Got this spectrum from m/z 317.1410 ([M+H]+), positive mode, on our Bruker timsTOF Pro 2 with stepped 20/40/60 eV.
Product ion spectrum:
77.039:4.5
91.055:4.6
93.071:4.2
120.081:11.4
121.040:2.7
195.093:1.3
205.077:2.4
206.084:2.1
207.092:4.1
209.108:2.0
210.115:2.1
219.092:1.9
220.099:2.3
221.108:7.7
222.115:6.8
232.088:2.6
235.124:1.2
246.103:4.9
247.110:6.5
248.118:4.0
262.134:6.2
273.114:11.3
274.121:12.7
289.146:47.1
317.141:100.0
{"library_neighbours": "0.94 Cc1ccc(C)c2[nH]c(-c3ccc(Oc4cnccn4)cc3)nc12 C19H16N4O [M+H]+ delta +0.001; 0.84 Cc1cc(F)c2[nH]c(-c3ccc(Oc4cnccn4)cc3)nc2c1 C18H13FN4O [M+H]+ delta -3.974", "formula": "C19H16N4O", "fragments": "289.146 C18H17N4+; 273.114 C17H13N4+; 222.115 C15H14N2+; 221.108 C15H13N2+; 77.039 C6H5+", "neutral_losses": "CO (carbon monoxide) to 289.146", "diagnostic_ions": "77.039 = phenyl", "smiles": "Cc1cc2nc(-c3ccc(Oc4cnccn4)cc3)[nH]c2cc1C"}
